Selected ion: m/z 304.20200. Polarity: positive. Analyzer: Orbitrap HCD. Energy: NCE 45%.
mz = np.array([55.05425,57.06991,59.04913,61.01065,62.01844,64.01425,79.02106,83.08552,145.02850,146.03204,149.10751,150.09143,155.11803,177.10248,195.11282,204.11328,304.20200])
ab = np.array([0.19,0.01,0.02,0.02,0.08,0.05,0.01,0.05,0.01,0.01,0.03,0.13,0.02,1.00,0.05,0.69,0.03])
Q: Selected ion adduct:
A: [M+H-H2O]+
Q: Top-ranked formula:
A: C17H27N3O3
Q: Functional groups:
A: amide, alcohol
Q: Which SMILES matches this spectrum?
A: CCC(C)C(CO)NC(=O)Cn1nc2c(cc1=O)CCCCC2
